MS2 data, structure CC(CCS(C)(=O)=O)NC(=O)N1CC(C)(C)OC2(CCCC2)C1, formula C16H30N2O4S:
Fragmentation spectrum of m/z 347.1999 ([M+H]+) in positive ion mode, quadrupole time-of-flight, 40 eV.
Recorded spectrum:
{"mz": [70.0657,72.0815,77.0392,79.0547,81.0011,81.0705,84.0814,96.0813,99.0814,135.0477,150.1278,152.0741,152.1438,170.1543], "intensity": [0.03,0.11,0.03,0.10,0.20,0.25,0.07,0.15,0.07,0.08,0.03,0.03,1.00,0.04]}
